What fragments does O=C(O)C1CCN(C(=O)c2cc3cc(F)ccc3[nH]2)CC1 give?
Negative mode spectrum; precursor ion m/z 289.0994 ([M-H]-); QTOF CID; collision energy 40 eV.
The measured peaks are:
strong (>30%): 134.0412 245.1104
medium (5-30%): 128.0716 133.0340
weak (<5%): 114.0350 176.0510 177.0466 243.0929
Ion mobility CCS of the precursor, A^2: 164.9
